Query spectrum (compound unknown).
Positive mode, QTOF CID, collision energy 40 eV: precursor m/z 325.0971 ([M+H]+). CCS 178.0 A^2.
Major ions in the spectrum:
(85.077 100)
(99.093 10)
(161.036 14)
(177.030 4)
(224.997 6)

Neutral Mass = 324.0892
Precursor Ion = C13H17N4O4S+
Formula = C13H16N4O4S
Groups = secondary amine, sulfonamide, benzene ring, piperazine, pyrimidine
Smiles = CC1CN(S(=O)(=O)c2ccc3[nH]c(=O)[nH]c(=O)c3c2)CCN1
